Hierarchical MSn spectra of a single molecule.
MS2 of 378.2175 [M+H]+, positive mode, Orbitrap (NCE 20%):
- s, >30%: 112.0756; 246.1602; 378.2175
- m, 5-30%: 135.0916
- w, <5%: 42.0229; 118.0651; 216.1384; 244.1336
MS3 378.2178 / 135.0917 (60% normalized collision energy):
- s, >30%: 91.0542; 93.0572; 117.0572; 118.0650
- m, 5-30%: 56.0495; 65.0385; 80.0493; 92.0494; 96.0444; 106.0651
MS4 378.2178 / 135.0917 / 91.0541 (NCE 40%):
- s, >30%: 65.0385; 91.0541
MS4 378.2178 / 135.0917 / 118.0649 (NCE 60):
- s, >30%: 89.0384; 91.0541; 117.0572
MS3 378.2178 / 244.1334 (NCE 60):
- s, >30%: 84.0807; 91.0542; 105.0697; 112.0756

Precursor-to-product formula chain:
C23H28N3O2+, minus C15H17NO2 gives C8H11N2+, minus CH4N2 gives C7H7+
C23H28N3O2+, minus C15H17NO2 gives C8H11N2+, minus H3N gives C8H8N+
C23H28N3O2+, minus C8H10N2 gives C15H18NO2+
What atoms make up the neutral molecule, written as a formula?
C23H27N3O2
Structural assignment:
O=C(NC1CC1c1cccnc1)C1CCN(C(=O)CCc2ccccc2)CC1
